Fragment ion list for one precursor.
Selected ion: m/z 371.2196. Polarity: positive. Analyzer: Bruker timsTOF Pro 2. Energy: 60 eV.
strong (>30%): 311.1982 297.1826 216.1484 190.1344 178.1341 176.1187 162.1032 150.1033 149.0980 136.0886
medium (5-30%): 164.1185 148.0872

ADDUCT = [M+H]+
NEUTRAL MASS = 370.2117
PRECURSOR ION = C19H27N6O2+
FRAGMENTS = 311.1982 C17H23N6+, 297.1826 C16H21N6+, 216.1484 C13H18N3+, 190.1344 C11H16N3+, 176.1187 C10H14N3+, 162.1032 C9H12N3+, 150.1033 C8H12N3+, 136.0886 C7H10N3+
FORMULA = C19H26N6O2
RDBE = 10
GROUPS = carboxylic acid, piperidine, pyrimidine
SMILES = CC(C)(C)c1cc(N2CCC(c3nncn3C3CC3)CC2)nc(C(=O)O)n1
